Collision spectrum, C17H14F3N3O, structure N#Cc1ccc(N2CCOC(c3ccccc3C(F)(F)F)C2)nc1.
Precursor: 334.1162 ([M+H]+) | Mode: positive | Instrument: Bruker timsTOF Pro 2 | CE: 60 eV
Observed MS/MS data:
m/z 76.019|19; 103.030|100; 119.061|21; 120.056|18; 127.055|13; 146.072|14; 151.036|16; 230.072|26.
